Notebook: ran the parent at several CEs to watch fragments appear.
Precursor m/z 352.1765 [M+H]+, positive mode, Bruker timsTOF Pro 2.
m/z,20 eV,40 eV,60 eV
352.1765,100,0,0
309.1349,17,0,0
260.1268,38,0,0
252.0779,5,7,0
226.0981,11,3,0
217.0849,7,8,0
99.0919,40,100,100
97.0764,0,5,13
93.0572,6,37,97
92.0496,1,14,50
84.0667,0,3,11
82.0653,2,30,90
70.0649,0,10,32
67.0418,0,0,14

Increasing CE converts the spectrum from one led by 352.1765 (C19H22N5O2+) to one led by 99.0919 (C5H11N2+).
Fragments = 309.1349 C17H17N4O2+, 260.1268 C13H16N4O2+, 226.0981 C13H12N3O+, 99.0919 C5H11N2+, 97.0764 C5H9N2+, 93.0572 C6H7N+, 92.0496 C6H6N+, 82.0653 C5H8N+
Formula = C19H21N5O2
Smiles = CN1CCC(N)(c2nc(-c3ccc(OCc4cccnc4)cc3)no2)C1
